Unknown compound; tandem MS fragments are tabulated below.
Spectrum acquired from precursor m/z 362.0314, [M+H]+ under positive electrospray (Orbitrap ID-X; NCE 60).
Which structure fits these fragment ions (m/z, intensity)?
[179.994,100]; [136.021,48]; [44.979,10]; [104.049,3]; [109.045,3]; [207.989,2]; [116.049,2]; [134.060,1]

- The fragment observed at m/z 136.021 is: C7H6NS+
- Best-fit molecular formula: C17H12FNO3S2
- Detected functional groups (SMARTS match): ester; ketone; thioether; benzene ring; thiazole; aryl fluoride
- Enter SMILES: O=C(CSc1nc2ccccc2s1)OCC(=O)c1ccc(F)cc1
